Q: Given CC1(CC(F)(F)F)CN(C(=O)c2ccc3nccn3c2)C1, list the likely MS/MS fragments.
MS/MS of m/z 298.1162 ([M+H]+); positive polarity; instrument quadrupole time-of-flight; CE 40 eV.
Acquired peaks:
# 30-100%
174.0668 [C9H8N3O+]
# 5-30%
117.0450 [C7H5N2+], 118.0527 [C7H6N2+], 146.0717 [C8H8N3+], 147.0559 [C8H7N2O+], 298.1161 [C14H15F3N3O+]
Ion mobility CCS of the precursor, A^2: 168.2
